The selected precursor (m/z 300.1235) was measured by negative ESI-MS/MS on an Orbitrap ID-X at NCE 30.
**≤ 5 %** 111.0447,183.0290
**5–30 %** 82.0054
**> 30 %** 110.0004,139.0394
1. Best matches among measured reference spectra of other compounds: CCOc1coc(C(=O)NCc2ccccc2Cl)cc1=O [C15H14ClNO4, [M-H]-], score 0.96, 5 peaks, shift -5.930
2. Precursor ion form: [M-H]-
3. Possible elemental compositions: C17H19NO4 (-2.1 ppm), C18H20FNS (+2.4 ppm), C7H21Cl2N9 (+3.6 ppm), C10H19N7O2S (-4.4 ppm), C10H24FN3O2S2 (+4.6 ppm); 15 CHNOPSFCl formulas within 5 ppm
4. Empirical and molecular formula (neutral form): C17H19NO4
5. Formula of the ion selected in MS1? C17H18NO4-
6. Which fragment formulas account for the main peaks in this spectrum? 139.0394 C7H7O3-, 110.0004 C5H2O3-, 82.0054 C4H2O2-
7. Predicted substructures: amide; benzene ring
8. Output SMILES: CCOc1coc(C(=O)NCCCc2ccccc2)cc1=O
